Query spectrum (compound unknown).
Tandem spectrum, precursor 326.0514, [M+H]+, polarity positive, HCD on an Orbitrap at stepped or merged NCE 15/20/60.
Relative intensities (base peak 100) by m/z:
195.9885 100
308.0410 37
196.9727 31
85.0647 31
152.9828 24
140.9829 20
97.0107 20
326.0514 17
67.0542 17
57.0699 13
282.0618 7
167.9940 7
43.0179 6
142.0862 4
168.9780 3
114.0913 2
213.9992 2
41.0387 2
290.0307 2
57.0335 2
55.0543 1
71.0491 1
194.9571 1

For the [M+H]+ case the neutral comes to 326.0514 - 1.0073 = 325.0441 Da.
5 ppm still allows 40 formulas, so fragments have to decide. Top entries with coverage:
C14H15NO4S2 -0.4 ppm, 100%
C8H14F3NO7S -0.6 ppm, 94%
C10H11F3N3O4P +0.6 ppm, 87%
C10H12FNO10 -1.2 ppm, 94%
Most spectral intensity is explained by C14H15NO4S2; it sits at -0.4 ppm with RDBE 8.
Main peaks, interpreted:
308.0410 C14H14NO3S2+, loss of water (H2O)
282.0618 C13H16NO2S2+, loss of carbon dioxide (CO2)
196.9727 C8H5O2S2+, loss of C6H11NO2
195.9885 C8H6NOS2+, loss of C6H10O3
152.9828 C7H5S2+, loss of C7H11NO4
140.9829 C6H5S2+, loss of C8H11NO4
85.0647 C5H9O+, loss of C9H7NO3S2
67.0542 C5H7+, loss of C9H9NO4S2
57.0699 C4H9+, loss of C10H7NO4S2; butyl cation
Matched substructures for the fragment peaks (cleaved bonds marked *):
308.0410 *C(=O)c1sc2ccsc2c1CNC(=O)C1CCCCO1
282.0618 *c1sc2ccsc2c1CNC(=O)C1CCCCO1
196.9727 *Cc1c(C(=O)O)sc2ccsc12
152.9828 *Cc1c(*)sc2ccsc12
Best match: O=C(O)c1sc2ccsc2c1CNC(=O)C1CCCCO1 [C14H15NO4S2]
